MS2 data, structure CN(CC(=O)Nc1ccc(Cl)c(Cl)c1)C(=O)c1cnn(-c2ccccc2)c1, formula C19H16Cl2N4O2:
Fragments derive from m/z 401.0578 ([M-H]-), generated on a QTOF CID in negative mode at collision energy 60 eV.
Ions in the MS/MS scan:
92.051 18 C6H6N-
116.052 6
143.065 6
148.015 11
159.972 100 C6H4Cl2N-
169.043 5
225.053 10
231.010 14 C9H9Cl2N2O-
CCS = 191.7
